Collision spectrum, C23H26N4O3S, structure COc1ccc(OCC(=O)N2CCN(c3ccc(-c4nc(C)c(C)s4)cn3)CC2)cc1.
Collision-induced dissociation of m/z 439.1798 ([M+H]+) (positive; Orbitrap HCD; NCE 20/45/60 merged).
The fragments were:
[439.1795,1000] C23H27N4O3S+
[218.0746,826] C11H12N3S+
[230.0747,430] C12H12N3S+
[232.0903,365] C12H14N3S+
[273.1170,127] C14H17N4S+
[205.0667,121] C10H11N3S+
[231.0822,115]
[206.0746,109] C10H12N3S+
